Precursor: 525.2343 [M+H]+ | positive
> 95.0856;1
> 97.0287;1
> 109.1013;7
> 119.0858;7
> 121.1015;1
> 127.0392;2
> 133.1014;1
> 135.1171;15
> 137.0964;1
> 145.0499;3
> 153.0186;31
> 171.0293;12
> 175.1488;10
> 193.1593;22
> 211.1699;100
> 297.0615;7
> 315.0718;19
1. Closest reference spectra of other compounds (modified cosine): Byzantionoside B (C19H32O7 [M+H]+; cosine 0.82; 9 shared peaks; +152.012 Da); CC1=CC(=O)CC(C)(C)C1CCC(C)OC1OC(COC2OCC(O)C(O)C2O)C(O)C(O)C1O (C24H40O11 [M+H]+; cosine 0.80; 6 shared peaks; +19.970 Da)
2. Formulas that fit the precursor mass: C24H32F3N6O2P (-1.2 ppm), C26H36O11 (+2.4 ppm), C20H34F6N4O3S (+2.8 ppm), C17H33FN10O6S (-3.6 ppm); 184 CHNOPSFCl formulas within 5 ppm
3. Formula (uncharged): C26H36O11
4. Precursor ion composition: C26H37O11+
5. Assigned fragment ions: 315.0718 C13H15O9+; 211.1699 C13H23O2+; 193.1593 C13H21O+; 153.0186 C7H5O4+; 135.1171 C10H15+
6. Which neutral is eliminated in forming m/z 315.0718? C13H22O2
7. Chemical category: Lipids and lipid-like molecules > Fatty Acyls > Fatty acyl glycosides
8. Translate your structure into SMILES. C(C)(CCC1C(C)=CC(=O)CC1(C)C)OC1OC(COC(=O)c2cc(O)c(O)c(O)c2)C(O)C(O)C1O
9. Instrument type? Orbitrap ID-X
10. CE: 20% (normalized)
